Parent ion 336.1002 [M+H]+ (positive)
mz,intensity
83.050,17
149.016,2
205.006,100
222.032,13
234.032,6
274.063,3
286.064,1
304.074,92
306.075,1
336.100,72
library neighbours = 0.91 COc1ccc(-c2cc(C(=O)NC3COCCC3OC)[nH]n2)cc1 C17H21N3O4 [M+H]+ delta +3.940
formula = C17H18ClNO4
precursor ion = C17H19ClNO4+
groups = amide; methoxy; benzene ring; furan; aryl chloride
smiles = COC1CCOCC1NC(=O)c1ccc(-c2ccccc2Cl)o1
instrument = Bruker timsTOF Pro 2
collision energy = 20 eV
ccs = 176.2
